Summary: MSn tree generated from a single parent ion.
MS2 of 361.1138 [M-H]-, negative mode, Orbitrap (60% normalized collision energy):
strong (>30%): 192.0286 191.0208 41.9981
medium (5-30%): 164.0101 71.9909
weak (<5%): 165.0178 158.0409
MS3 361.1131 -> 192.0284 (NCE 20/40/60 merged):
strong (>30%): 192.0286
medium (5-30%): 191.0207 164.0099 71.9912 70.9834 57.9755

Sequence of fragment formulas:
C17H18FN4O2S- -(C7H11N3O2)-> C10H7FNS-
State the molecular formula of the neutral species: C17H19FN4O2S. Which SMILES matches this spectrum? c1(-c2cc(NC(N)=O)c(C(=O)NC3CCCNC3)s2)cccc(F)c1.
